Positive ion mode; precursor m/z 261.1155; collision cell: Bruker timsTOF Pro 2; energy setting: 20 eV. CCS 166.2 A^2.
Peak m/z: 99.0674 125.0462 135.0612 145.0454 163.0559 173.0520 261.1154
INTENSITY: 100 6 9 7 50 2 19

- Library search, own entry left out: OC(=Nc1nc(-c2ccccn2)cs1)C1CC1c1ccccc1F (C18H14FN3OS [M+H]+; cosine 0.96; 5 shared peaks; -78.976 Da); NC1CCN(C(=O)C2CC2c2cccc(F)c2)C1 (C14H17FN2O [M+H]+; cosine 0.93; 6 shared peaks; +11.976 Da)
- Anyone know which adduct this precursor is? [M+H]+
- What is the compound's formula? C13H13FN4O
- Which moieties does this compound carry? amide; benzene ring; aryl fluoride
- What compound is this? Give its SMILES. Cn1cnnc1NC(=O)C1CC1c1ccc(F)cc1
